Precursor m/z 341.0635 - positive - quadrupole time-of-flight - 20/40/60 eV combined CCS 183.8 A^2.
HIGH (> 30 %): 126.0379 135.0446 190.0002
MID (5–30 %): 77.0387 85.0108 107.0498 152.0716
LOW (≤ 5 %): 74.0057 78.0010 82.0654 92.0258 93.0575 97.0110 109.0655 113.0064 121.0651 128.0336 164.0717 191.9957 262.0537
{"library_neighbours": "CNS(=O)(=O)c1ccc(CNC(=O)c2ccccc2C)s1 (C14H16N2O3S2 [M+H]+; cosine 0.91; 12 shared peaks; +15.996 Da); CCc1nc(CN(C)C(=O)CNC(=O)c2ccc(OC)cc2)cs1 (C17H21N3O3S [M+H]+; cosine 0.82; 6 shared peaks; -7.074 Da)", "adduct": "[M+H]+", "neutral_mass": "340.0551", "candidate_formulas": "C14H16N2O4S2 (+3.2 ppm), C10H16N2O9S (-4.2 ppm), C7H19ClFN4O4PS (+7.4 ppm), C13H15F3O5S (-8.8 ppm); 119 CHNOPSFCl formulas within 10 ppm", "formula": "C14H16N2O4S2", "fragments": "190.0002 C6H8NO2S2+, 135.0446 C8H7O2+, 107.0498 C7H7O+, 85.0108 C4H5S+, 77.0387 C6H5+", "diagnostic_ions": "135.0446 = methylenedioxybenzyl or methoxybenzoyl, 77.0387 = phenyl", "groups": "amide, methoxy, sulfonamide, benzene ring, thiophene", "smiles": "CNS(=O)(=O)c1ccc(CNC(=O)c2cccc(OC)c2)s1"}
